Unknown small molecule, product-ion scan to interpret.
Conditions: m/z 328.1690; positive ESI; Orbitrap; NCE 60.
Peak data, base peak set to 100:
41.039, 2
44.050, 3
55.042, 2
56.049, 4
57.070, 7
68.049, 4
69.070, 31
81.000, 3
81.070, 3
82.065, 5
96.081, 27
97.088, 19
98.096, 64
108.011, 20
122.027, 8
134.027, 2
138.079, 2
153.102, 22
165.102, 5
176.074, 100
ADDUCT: [M+H]+
FRAGMENTS: 176.074 C7H14NO2S+, 153.102 C8H13N2O+, 98.096 C6H12N+, 96.081 C6H10N+, 69.070 C5H9+
DIAGNOSTIC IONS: 57.070 = butyl cation
FORMULA: C15H25N3O3S
GROUPS: sulfonamide; piperidine
SMILES: CC(C)(C)c1ccc(=O)n(CC2CCN(S(C)(=O)=O)CC2)n1
